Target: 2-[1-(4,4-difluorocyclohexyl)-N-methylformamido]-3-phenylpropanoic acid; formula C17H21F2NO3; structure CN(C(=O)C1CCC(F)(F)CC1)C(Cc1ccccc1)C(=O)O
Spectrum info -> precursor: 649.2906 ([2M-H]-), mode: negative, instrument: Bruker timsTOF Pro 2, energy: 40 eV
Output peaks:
<5%: 178.087 [C10H12NO2-], 147.045 [C9H7O2-], 91.054 [C7H7-] | 5-30%: 188.089 [C9H12F2NO-], 176.089, 156.084 | >30%: 324.141 [C17H20F2NO3-]
